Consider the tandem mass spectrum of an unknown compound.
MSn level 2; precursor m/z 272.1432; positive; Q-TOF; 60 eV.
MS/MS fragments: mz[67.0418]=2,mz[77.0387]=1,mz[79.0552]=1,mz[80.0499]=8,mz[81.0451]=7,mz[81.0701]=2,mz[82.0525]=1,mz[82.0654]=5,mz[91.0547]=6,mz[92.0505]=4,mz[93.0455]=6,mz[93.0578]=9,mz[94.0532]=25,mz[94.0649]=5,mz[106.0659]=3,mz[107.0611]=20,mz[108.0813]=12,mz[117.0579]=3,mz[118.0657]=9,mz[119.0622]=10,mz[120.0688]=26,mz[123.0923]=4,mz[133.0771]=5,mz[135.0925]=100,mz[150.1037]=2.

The [M+H]+ assignment implies a neutral mass of 272.1432 - 1.0073 = 271.1359 Da.
10 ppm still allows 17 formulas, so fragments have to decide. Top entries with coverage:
C10H15F2N7 +0.8 ppm, 100%
C12H21N3O2S +1.8 ppm, 100%
C7H16F3N7O -3.4 ppm, 86%
C13H22NO3P +8.1 ppm, 100%
C12H18FN3O3 +10.0 ppm, 100%
Coverage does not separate C12H21N3O2S from C10H15F2N7; the formula is C12H21N3O2S (+1.8 ppm, RDBE 4).
Interpretation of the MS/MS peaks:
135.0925 C8H11N2+, loss of C4H11NO2S
120.0688 C7H8N2+, loss of C5H14NO2S
118.0657 C8H8N+, loss of C4H14N2O2S
107.0611 C6H7N2+, loss of C6H15NO2S
94.0532 C5H6N2+, loss of C7H16NO2S
93.0578 C6H7N+, loss of C6H15N2O2S
81.0451 C4H5N2+, loss of C8H17NO2S
Output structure CCCCS(=O)(=O)NCc1cn2c(n1)CCCC2, formula C12H21N3O2S.
